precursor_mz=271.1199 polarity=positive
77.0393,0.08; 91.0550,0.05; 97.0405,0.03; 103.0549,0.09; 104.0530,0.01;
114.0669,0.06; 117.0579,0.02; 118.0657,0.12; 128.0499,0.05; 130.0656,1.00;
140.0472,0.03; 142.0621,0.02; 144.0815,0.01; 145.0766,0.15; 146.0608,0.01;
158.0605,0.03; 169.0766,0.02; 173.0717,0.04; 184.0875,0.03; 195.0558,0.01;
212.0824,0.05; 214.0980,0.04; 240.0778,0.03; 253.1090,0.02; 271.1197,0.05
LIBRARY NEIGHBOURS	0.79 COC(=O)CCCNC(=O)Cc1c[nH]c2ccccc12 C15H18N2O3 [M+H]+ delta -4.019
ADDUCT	[M+H]+
FORMULA	C14H14N4O2
SMILES	CNC(=O)Cc1noc(Cc2c[nH]c3ccccc23)n1
INSTRUMENT	Bruker timsTOF Pro 2
COLLISION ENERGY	20/40/60 eV combined
CCS	161.5
